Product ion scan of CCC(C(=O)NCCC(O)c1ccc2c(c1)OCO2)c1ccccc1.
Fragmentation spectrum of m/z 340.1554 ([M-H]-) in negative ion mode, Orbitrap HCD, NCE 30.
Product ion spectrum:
peak(41.998, 72) peak(44.014, 18) peak(162.092, 22) peak(163.039, 100) peak(262.065, 18) peak(304.075, 53) peak(340.154, 21)
